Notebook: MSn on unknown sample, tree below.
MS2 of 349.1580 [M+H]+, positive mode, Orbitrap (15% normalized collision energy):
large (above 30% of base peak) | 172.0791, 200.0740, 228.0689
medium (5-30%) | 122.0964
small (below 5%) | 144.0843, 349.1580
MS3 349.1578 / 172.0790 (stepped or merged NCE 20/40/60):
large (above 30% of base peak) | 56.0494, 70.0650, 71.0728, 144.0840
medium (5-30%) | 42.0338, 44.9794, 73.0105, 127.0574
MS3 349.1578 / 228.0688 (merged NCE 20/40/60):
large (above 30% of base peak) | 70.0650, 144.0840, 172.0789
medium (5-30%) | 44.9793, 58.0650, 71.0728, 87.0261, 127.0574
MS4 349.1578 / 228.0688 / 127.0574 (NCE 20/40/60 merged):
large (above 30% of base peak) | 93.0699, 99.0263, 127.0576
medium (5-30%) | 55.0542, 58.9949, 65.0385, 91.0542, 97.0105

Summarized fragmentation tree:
C18H25N2O3S+, minus C10H11NO2 gives C8H14NOS+
C18H25N2O3S+, minus C8H11N gives C10H14NO3S+, minus C3H3NO3 gives C7H11S+
1. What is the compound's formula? C18H24N2O3S
2. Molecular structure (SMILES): CCC1SC(CC)C(=O)N(CC(=O)Nc2cccc(C)c2C)C1=O
